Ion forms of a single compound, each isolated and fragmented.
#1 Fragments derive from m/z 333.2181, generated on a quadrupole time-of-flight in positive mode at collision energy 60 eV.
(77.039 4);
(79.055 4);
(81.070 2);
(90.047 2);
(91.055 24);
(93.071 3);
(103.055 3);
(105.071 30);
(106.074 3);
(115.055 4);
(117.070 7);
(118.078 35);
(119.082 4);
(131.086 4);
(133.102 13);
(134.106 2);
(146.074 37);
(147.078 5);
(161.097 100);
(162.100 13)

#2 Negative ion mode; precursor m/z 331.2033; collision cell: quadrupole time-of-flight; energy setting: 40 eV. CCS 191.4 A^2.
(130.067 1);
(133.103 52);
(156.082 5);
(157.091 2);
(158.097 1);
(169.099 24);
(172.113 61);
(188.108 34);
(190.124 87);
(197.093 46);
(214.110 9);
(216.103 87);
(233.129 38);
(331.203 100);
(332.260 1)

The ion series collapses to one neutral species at 332.2108 from 333.2181 as [M+H]+, 332.2106 from 331.2033 as [M-H]-.
Which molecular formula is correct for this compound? C19H28N2O3. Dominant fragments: from the [M-H]- precursor, 216.103 C13H14NO2-; 197.093 C9H13N2O3-; 190.124 C12H16NO-; 172.113 C12H14N-; 133.103 C10H13-. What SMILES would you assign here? CC1(NC(=O)CNC(=O)c2ccc(C(C)(C)C)cc2)CCOCC1.
